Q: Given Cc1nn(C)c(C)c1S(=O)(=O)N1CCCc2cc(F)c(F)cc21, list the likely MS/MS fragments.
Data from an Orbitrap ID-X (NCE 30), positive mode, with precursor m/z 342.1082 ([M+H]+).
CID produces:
mz | 42.0338 | 56.0493 | 110.0836 | 111.0914 | 125.0707 | 126.0785 | 168.0619 | 169.0698 | 173.0380 | 175.0535 | 194.0924 | 342.1085
rel_int | 23 | 183 | 999 | 65 | 37 | 52 | 111 | 911 | 326 | 462 | 20 | 174
ann | C2H4N+ | C3H6N+ | C6H10N2+ | C6H11N2+ | - | - | C9H8F2N+ | - | C6H9N2O2S+ | C6H11N2O2S+ | - | C15H18F2N3O2S+
